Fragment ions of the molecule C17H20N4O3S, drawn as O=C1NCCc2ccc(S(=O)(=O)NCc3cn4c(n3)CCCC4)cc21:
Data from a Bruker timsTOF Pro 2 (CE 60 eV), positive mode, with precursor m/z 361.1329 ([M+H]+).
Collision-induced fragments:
{"Mz": [82.0657, 91.0544, 93.0580, 94.0526, 94.0652, 107.0607, 108.0808, 118.0651, 120.0685, 133.0760, 135.0919], "ab": [0.02, 0.02, 0.02, 0.07, 0.02, 0.10, 0.05, 0.04, 0.10, 0.02, 1.00], "assignment": ["", "C7H7+", "C6H7N+", "C5H6N2+", "", "C6H7N2+", "", "C8H8N+", "C7H8N2+", "C8H9N2+", "C8H11N2+"]}
